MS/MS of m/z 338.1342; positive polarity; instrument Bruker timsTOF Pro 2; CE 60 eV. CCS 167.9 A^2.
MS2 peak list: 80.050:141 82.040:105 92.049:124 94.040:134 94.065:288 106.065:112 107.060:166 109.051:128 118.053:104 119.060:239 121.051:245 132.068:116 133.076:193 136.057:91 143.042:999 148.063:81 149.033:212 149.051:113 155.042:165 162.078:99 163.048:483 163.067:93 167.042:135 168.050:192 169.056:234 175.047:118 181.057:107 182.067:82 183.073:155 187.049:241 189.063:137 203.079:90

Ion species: [M+H]+. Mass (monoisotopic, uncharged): 337.1263. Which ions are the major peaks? 187.049 C8H6F3N2+; 163.048 C6H6F3N2+; 143.042 C6H5F2N2+; 121.051 C5H5N4+; 119.060 C7H7N2+. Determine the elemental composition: C14H14F3N7. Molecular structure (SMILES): FC(F)(F)c1cnc(C2CCCN(c3cncc4nncn34)C2)[nH]1.
